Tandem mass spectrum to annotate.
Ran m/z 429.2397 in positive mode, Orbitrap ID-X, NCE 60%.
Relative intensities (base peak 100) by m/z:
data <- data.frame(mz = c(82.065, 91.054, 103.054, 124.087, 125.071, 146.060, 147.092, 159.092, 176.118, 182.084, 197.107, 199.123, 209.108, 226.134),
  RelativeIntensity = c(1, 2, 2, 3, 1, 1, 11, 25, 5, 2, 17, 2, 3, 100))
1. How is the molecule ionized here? [M+H]+
2. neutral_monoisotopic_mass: 428.2325
3. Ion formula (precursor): C25H29N6O+
4. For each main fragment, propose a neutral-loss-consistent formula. 226.134 C14H16N3+; 197.107 C13H13N2+; 176.118 C10H14N3+; 159.092 C10H11N2+; 147.092 C9H11N2+
5. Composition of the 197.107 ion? C13H13N2+
6. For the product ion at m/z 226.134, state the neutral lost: C11H13N3O
7. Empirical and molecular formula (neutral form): C25H28N6O
8. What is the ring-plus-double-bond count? 15
9. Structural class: Carboxylic acids and derivatives / Amino acids, peptides, and analogues
10. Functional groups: amide, aniline nitrogen, benzene ring, imidazole, pyrimidine
11. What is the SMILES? Cc1cc(C)nc(NC(Cc2ccccc2)C(=O)NCCc2nc3ccccc3n2C)n1
